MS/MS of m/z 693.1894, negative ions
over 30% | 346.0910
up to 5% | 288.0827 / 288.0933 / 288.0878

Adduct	[2M-H]-
Neutral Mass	347.0981
Formula	C15H16F3NO5
Precursor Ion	C30H31F6N2O10-
Rdbe	7
Groups	carboxylic acid; amide; benzene ring; morpholine; trifluoromethyl
Smiles	CC1CN(C(=O)c2ccc(OCC(=O)O)cc2)CC(C(F)(F)F)O1
Instrument	Bruker timsTOF Pro 2
Collision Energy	20 eV
Ccs	241.4
